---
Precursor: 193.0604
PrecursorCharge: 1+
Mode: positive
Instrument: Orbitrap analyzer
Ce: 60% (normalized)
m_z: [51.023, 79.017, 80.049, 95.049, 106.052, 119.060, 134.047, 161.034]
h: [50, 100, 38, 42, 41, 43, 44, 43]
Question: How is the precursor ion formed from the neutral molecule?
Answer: [M+H]+
Question: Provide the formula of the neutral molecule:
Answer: C9H8N2O3
Question: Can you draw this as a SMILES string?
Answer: Cn1c(=O)[nH]c2cc(C(=O)O)ccc21
